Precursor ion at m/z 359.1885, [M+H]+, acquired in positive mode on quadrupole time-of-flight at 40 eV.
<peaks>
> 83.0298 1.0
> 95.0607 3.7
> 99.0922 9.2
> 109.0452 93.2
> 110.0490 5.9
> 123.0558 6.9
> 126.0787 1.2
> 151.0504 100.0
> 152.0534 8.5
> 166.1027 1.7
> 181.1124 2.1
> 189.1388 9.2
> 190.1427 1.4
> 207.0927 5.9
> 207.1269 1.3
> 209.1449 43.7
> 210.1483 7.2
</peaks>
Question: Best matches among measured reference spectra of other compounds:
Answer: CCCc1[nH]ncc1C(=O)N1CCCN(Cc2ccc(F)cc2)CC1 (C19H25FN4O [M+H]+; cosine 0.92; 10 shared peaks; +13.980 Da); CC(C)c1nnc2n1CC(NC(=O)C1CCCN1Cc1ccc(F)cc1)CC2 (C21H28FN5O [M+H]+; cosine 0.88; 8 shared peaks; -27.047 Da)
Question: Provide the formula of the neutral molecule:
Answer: C19H23FN4O2
Question: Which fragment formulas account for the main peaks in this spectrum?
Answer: 209.1449 C12H18FN2+, 207.0927 C11H12FN2O+, 189.1388 C12H17N2+, 151.0504 C7H7N2O2+, 123.0558 C6H7N2O+, 109.0452 C7H6F+, 99.0922 C5H11N2+, 95.0607 C5H7N2+
Question: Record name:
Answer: 4-[(4-fluorophenyl)methyl]-N-(1-methyl-2-oxo-1,2-dihydropyridin-3-yl)-1,4-diazepane-1-carboxamide
Question: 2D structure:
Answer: c1cc(NC(=O)N2CCCN(Cc3ccc(F)cc3)CC2)c(=O)n(C)c1
